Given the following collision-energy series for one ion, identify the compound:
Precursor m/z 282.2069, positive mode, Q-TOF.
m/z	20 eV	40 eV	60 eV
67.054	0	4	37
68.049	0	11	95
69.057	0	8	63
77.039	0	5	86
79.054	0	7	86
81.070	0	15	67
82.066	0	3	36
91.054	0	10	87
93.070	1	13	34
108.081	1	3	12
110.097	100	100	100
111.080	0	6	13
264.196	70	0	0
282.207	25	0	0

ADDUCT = [M+H]+
FRAGMENTS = 264.196 C16H26NO2+, 111.080 C7H11O+, 110.097 C7H12N+, 108.081 C7H10N+, 93.070 C7H9+, 91.054 C7H7+, 82.066 C5H8N+, 81.070 C6H9+
FORMULA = C16H27NO3
SMILES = O=C(CCCC1CCOCC1)N1CCC(O)(C2CC2)C1
